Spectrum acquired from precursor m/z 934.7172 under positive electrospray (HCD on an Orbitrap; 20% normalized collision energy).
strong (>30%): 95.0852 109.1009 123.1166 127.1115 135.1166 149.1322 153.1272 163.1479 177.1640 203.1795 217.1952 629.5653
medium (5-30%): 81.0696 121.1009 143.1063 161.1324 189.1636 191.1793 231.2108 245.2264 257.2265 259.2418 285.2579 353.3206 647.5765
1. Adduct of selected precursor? [M+NH4]+
2. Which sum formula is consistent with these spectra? C51H96O13
3. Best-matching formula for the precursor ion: C51H100NO13+
4. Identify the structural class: Prenol lipids / Polyterpenoids
5. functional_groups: alcohol, glycoside, prenyl
6. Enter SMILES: CC(C)=CCCC(C)(O)CCCC(C)(O)CCCC(C)(O)CCCC(C)(O)CCCC(C)(O)CCCC(C)(O)C(O)CCC(C)=CCCC(C)=CCOC1OC(CO)C(O)C(O)C1O
